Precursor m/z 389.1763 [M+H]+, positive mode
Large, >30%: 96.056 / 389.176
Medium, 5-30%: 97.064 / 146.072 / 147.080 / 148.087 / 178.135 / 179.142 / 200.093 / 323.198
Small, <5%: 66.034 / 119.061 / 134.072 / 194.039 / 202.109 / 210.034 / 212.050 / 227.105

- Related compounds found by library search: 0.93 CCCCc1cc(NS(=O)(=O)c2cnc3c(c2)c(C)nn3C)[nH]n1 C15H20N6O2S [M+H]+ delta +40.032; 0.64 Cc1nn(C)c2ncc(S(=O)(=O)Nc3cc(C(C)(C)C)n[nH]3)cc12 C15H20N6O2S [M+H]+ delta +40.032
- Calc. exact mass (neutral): 388.1681
- Which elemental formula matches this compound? C18H24N6O2S
- Structure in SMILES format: Cc1nn(C)c2ncc(S(=O)(=O)Nc3cc(CC4CCCCC4)n[nH]3)cc12
- Instrument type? Bruker timsTOF Pro 2
- Collision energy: 20/40/60 eV combined
- CCS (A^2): 204.4
